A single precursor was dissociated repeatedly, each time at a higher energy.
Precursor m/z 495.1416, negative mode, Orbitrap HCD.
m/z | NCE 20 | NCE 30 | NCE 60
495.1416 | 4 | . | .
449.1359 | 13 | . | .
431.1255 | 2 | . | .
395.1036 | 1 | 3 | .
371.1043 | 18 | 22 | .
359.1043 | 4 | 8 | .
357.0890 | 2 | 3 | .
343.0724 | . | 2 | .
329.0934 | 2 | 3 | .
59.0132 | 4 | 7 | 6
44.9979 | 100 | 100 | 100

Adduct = [M+HCOO]-
Formula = C23H27ClO7
Class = Carbohydrates and carbohydrate conjugates
Smiles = C1(O)C(c2ccc(Cl)c(Cc3ccc(OC4CCOC4)cc3)c2)OC(CO)C(O)C1O
Name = Empagliflozin
